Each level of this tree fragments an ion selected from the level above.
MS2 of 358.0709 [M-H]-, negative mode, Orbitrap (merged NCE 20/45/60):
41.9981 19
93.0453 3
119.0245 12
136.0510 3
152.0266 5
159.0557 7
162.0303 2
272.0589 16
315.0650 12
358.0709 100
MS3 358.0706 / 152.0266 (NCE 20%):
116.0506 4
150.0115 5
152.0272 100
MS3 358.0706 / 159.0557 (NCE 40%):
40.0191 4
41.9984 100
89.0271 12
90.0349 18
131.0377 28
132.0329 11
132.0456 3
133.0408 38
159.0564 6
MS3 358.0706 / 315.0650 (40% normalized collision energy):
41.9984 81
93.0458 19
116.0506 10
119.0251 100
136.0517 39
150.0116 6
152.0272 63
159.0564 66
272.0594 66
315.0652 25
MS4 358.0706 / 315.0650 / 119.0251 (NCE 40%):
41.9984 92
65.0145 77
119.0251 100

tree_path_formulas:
C16H13ClN5O3-, minus C8H6N4O3 gives C8H7ClN-
C16H13ClN5O3-, minus C7H6ClN3O2 gives C9H7N2O-
C16H13ClN5O3-, minus CHNO gives C15H12ClN4O2-, minus C9H9ClN2O gives C6H3N2O-
What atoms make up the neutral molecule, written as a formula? C16H14ClN5O3. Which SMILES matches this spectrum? NC(=O)c1ccc(NC(=O)c2ccc(Cl)c(N3CCNC3=O)c2)cn1.
